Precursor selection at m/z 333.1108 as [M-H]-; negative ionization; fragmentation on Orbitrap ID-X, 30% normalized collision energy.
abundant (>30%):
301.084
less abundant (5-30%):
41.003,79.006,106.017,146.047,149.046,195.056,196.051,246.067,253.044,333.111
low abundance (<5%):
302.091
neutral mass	334.1178
formula	C17H14N6O2
fragments	301.084 C16H9N6O-; 149.046 C6H5N4O-; 146.047 C6H4N5-
neutral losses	CH4O (methanol) to 301.084
groups	amide, methoxy, benzene ring, pyridine
smiles	COc1ccc2nnc(CNC(=O)c3ccc4ncccc4c3)n2n1
